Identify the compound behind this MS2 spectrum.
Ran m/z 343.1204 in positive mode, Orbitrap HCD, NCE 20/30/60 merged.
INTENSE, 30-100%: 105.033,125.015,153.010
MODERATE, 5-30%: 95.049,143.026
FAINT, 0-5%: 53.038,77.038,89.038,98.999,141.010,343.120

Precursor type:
[M+H]+
What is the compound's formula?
C19H19ClN2O2
Inferred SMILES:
c1ccccc1C(=O)N1CCN(C(=O)c2cc(Cl)ccc2C)CC1
